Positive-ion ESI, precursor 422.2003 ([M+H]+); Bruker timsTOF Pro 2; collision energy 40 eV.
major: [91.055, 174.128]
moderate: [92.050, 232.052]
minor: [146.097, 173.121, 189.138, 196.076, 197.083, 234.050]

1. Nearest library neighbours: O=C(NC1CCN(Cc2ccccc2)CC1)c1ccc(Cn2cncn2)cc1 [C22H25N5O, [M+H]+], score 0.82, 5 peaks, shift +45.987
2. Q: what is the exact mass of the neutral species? 421.1921
3. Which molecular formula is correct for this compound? C25H28ClN3O
4. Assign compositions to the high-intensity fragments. 174.128 C12H16N+; 92.050 C6H6N+; 91.055 C7H7+
5. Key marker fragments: 91.055 = benzyl/tropylium
6. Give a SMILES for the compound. Clc1ccc(OCc2cccnc2)c(CNC2CCN(Cc3ccccc3)CC2)c1
